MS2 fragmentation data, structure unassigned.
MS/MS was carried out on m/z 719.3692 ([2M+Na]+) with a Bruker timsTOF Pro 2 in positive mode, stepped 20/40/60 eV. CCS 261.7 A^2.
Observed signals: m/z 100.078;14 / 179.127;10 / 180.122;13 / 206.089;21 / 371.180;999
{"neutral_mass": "348.1910", "precursor_ion": "C32H48N12NaO6+", "formula": "C16H24N6O3", "rdbe": "8", "groups": "methoxy, urea, pyrrolidine, pyrazole", "smiles": "CCCc1cc(NC(=O)N2CC(OC)CC2c2nc(C)no2)n(C)n1"}
